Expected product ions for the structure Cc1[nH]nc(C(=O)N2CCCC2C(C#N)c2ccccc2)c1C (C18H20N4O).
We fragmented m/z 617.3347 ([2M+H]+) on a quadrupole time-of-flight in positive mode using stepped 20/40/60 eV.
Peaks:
peak(309.172, 999) C18H21N4O+
peak(123.055, 367) C6H7N2O+
peak(192.113, 179) C10H14N3O+
peak(187.124, 67) C12H15N2+
peak(240.114, 23) C14H14N3O+
